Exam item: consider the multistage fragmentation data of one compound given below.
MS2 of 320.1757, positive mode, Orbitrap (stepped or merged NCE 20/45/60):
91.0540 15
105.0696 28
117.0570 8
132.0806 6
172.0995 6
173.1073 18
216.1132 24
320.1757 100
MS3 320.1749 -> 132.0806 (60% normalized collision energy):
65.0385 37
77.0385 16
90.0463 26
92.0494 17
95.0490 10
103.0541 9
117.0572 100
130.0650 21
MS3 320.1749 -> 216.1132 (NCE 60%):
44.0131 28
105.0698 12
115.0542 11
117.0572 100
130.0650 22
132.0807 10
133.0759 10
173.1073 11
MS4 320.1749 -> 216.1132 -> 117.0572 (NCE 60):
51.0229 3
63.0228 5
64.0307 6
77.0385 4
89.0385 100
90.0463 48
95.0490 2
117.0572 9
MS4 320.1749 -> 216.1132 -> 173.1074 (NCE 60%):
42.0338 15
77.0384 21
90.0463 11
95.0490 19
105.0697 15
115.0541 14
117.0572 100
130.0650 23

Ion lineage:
C20H22N3O+ -(C11H12N2O)-> C9H10N+
C20H22N3O+ -(C8H8)-> C12H14N3O+ -(C4H7N2O)-> C8H7N+
C20H22N3O+ -(C8H8)-> C12H14N3O+ -(CHNO)-> C11H13N2+
- Which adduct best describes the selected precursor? [M+H]+
- Write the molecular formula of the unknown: C20H21N3O
- SMILES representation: Cc1cc(C)n(-c2ccc(C(=O)NC(C)c3ccccc3)cc2)n1
